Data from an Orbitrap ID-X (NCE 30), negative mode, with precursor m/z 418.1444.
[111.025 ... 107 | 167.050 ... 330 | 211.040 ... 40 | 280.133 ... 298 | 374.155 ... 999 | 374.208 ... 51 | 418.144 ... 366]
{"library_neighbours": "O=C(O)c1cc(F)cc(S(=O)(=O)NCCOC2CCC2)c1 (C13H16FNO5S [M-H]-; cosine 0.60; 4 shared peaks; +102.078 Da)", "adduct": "[M-H]-", "candidate_formulas": "C26H23F2NS (-0.6 ppm), C12H29N5O7S2 (+2.0 ppm), C25H22FNO4 (-3.8 ppm), C16H24F2N5O4P (-4.1 ppm); 72 CHNOPSFCl formulas within 5 ppm", "formula": "C25H22FNO4", "fragments": "374.155 C24H21FNO2-; 280.133 C18H18NO2-; 167.050 C12H7O-", "smiles": "O=C(O)c1ccc(CN(CC2CC2)C(=O)c2ccc(Oc3ccccc3F)cc2)cc1"}
